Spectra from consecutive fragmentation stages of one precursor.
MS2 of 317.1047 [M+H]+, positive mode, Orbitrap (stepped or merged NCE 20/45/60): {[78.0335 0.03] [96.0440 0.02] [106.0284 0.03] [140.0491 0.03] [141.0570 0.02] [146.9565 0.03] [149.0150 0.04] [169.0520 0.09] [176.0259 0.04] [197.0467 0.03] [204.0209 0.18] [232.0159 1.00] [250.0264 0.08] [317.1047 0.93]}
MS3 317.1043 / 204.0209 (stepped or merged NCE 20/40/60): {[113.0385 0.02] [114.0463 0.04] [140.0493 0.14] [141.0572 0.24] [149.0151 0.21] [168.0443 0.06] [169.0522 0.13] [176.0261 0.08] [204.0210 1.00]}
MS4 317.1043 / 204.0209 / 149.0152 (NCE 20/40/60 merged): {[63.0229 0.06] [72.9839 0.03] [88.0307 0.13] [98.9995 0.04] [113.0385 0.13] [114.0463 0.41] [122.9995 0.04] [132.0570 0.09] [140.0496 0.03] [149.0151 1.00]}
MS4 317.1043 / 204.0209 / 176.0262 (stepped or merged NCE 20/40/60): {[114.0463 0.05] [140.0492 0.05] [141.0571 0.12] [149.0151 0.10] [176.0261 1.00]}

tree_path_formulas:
C17H18ClN2O2+, minus C6H11NO gives C11H7ClNO+, minus C2HNO gives C9H6Cl+
C17H18ClN2O2+, minus C6H11NO gives C11H7ClNO+, minus CO gives C10H7ClN+
{"formula": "C17H17ClN2O2", "smiles": "O=C(c1cccnc1Oc1ccccc1Cl)N1CCCCC1"}
